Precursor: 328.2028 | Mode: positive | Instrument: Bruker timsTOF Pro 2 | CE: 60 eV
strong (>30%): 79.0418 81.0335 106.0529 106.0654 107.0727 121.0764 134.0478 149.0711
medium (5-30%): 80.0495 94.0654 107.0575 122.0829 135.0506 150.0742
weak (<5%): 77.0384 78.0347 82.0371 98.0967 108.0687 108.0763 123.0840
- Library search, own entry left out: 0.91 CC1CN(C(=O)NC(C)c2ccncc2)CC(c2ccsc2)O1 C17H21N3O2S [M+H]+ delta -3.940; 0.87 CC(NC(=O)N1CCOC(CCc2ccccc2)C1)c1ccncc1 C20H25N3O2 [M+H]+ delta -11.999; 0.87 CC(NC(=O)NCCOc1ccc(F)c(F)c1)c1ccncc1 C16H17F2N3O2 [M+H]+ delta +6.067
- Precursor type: [M+H]+
- Proposed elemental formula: C19H25N3O2
- Key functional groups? urea; pyridine; furan
- Any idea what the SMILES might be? CC(NC(=O)N(Cc1ccoc1)C1CCCCC1)c1ccncc1
